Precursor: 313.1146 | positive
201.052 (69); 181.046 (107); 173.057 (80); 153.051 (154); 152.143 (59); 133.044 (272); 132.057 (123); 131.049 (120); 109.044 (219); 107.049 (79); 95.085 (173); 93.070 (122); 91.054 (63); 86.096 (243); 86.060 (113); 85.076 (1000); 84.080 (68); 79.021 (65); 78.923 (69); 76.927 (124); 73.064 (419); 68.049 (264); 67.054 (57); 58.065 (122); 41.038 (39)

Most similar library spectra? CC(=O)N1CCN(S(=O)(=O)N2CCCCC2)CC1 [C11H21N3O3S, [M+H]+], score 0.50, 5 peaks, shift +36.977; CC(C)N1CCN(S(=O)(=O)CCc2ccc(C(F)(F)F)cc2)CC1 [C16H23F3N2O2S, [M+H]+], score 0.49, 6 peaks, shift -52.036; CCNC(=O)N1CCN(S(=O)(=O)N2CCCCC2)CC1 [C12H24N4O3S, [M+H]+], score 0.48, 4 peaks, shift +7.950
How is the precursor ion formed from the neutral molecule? [M+H]+
Formulas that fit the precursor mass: C18H14F2N2O (-0.3 ppm), C15H21ClN2OS (+3.2 ppm), C15H15F3N2O2 (-4.0 ppm); 26 CHNOPSFCl formulas within 5 ppm
Molecular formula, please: C15H15F3N2O2
Which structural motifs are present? amide; nitrile; benzene ring; trifluoromethyl
Structure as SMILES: N#CCCCNC(=O)C1Cc2ccccc2OC1C(F)(F)F
Which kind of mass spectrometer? Orbitrap ID-X
CE: 60% (normalized)
